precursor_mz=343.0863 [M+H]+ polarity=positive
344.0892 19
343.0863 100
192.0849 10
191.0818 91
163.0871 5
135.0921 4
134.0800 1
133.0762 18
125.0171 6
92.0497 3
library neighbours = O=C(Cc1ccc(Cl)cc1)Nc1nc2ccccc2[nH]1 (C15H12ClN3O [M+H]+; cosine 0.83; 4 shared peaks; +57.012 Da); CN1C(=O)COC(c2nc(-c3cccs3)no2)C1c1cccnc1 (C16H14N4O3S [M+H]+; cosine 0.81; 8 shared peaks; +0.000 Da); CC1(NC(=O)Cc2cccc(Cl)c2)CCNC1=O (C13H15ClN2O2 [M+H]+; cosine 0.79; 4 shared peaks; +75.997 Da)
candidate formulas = C16H14N4O3S (+1.1 ppm), C13H12F6N2O2 (-3.7 ppm), C10H15N8O2PS (+4.1 ppm), C11H20FN2O5PS (-7.1 ppm); 103 CHNOPSFCl formulas within 10 ppm
formula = C16H14N4O3S
rdbe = 12
smiles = C1(c2cccnc2)C(c2nc(-c3ccsc3)no2)OCC(=O)N1C
instrument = Bruker timsTOF Pro 2
collision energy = 20 eV
ccs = 187.8
